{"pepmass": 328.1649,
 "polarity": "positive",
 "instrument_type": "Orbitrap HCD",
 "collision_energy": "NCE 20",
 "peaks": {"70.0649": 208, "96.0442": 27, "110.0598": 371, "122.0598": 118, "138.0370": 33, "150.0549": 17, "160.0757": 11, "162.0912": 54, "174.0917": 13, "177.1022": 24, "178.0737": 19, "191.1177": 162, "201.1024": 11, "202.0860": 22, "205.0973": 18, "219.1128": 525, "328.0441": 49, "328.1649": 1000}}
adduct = [M+H]+
neutral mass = 327.1583
precursor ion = C18H22N3O3+
fragments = 219.1128 C12H15N2O2+; 110.0598 C6H8NO+; 70.0649 C4H8N+
diagnostic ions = 70.0649 = pyrrolinium (proline/pyrrolidine immonium)
formula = C18H21N3O3
rdbe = 10
groups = amide, pyridine, pyrrolidine
smiles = Cc1ccc(OC2CCN(C(=O)c3noc4c3CCCC4)C2)nc1
